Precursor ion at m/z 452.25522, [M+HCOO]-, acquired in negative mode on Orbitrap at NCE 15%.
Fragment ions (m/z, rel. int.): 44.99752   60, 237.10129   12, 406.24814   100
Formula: C25H33N3O2
Smiles: CC(C)C1CCC(C(=O)NC(Cc2ccccc2)C(=O)NCc2ccccn2)CC1
